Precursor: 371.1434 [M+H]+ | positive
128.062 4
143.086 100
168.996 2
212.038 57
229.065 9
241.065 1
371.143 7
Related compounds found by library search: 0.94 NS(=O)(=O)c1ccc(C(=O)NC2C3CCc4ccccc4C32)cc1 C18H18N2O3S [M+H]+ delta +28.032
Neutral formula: C20H22N2O3S
Q: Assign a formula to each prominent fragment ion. 229.065 C17H9O+; 212.038 C9H10NO3S+; 143.086 C11H11+; 128.062 C10H8+
Give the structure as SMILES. CN(C)S(=O)(=O)c1cccc(C(=O)NC2C3CCc4ccccc4C32)c1
Instrument: Bruker timsTOF Pro 2
Energy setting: 20 eV
